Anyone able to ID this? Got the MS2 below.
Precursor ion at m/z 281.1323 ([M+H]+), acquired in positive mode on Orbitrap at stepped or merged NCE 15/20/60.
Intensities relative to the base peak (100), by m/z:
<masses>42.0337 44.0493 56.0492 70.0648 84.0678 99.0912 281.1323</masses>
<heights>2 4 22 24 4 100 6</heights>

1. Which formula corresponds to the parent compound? C12H14F2N6
2. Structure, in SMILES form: Fc1cc(-n2nnnc2CN2CCNCC2)ccc1F
